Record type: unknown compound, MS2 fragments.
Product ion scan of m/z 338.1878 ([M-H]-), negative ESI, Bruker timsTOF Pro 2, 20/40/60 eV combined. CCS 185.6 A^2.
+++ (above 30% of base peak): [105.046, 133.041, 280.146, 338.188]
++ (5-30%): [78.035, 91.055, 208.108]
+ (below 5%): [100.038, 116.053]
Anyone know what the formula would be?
C20H25N3O2
Compound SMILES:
c1(CNC(=O)N(CCCO)C2CCCc3ccccc32)ccncc1
Compound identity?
3-(3-hydroxypropyl)-1-[(pyridin-4-yl)methyl]-3-(1,2,3,4-tetrahydronaphthalen-1-yl)urea
